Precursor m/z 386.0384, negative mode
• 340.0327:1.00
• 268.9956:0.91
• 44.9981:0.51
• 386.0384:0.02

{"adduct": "[M+HCOO]-", "formula": "C14H13ClFN3O2S", "fragments": "340.0327 C14H12ClFN3O2S-, 268.9956 C11H7ClFN2OS-", "smiles": "CCNC(=O)c1nc(C(=O)NCc2ccc(F)c(Cl)c2)cs1", "instrument": "Orbitrap ID-X", "collision_energy": "NCE 15%"}
